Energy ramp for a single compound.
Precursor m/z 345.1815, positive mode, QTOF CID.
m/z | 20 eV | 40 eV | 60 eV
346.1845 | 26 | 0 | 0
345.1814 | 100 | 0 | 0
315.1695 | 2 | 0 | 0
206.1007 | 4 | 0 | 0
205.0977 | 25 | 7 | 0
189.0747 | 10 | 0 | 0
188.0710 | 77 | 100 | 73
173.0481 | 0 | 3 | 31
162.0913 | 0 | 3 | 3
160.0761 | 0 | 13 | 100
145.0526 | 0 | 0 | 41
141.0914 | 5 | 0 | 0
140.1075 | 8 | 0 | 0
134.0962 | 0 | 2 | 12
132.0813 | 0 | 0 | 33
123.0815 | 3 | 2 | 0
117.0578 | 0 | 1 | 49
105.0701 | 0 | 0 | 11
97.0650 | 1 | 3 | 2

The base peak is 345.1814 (C19H25N2O4+) when the collision energy is low and 160.0761 (C10H10NO+) when it is high.
Adduct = [M+H]+
Fragments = 205.0977 C11H13N2O2+, 188.0710 C11H10NO2+, 173.0481 C10H7NO2+, 160.0761 C10H10NO+, 145.0526 C9H7NO+, 134.0962 C9H12N+, 132.0813 C9H10N+, 117.0578 C8H7N+
Formula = C19H24N2O4
Smiles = CC1(C)C(=O)Nc2ccc(C(=O)NC3CCOC34CCOCC4)cc21
